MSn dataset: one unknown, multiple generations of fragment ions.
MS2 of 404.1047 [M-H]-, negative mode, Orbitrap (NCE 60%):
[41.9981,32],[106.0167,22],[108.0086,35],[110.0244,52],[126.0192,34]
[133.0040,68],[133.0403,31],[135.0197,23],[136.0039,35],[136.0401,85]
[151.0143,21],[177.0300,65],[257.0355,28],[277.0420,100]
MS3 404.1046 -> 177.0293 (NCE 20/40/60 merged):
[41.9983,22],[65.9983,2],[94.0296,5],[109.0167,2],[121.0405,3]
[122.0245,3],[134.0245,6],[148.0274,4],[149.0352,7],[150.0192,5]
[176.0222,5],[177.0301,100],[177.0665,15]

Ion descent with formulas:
C19H16F2N3O5- -(C11H11F2NO2)-> C8H5N2O3-
Molecular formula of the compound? C19H17F2N3O5. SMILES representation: CC1COC2Cn3cc(C(=O)NCc4ccc(F)cc4F)c(=O)c(O)c3C(=O)N12. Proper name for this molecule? Cabotegravir.
